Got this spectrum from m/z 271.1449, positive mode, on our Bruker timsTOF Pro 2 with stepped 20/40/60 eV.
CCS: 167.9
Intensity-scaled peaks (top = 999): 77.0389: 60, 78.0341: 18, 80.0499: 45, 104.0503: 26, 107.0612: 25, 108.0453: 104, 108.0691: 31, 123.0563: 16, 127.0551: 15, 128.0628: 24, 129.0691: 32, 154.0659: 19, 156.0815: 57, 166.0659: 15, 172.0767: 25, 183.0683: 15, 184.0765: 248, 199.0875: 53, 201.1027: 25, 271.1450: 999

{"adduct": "[M+H]+", "formula": "C16H18N2O2", "smiles": "CC(C)C(=O)NCc1ccc(Oc2ccccc2)nc1"}
